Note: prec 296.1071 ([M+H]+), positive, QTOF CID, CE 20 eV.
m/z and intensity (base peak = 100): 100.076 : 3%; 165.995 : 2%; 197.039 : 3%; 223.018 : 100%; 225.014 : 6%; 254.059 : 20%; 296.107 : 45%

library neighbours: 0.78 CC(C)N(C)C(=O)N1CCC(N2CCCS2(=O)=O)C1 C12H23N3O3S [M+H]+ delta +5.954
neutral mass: 295.0991
candidate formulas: C10H18FN3O4S (-1.3 ppm), C13H17N3O3S (+2.6 ppm), C11H22NO4PS (-3.0 ppm), C8H18ClN7OS (+5.5 ppm), C6H17F3N5O3P (-7.8 ppm); 34 CHNOPSFCl formulas within 10 ppm
formula: C13H17N3O3S
smiles: CC(C)N(C)C(=O)c1cc2c(=O)n(C)c(=O)n(C)c2s1
